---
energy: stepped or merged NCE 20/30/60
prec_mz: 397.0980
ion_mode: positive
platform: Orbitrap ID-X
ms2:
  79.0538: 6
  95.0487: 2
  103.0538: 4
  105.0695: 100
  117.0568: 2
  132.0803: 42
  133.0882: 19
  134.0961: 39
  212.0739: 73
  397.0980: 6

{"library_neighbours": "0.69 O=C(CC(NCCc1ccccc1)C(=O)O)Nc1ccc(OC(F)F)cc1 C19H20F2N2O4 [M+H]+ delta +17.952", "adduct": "[M+H]+", "candidate_formulas": "C15H23F2N2O2PS2 (+0.2 ppm), C22H15F3N2S (-0.2 ppm), C18H21ClN2O4S (-0.8 ppm), C11H24Cl2FN4O4P (+2.8 ppm), C12H21F4N2O4PS (+2.9 ppm); 107 CHNOPSFCl formulas within 5 ppm", "formula": "C18H21ClN2O4S", "fragments": "212.0739 C10H14NO2S+; 132.0803 C9H10N+; 105.0695 C8H9+", "groups": "amide; methoxy; sulfonamide; benzene ring; aryl chloride", "smiles": "COc1ccc(NC(=O)CN(CCc2ccccc2)S(C)(=O)=O)cc1Cl"}
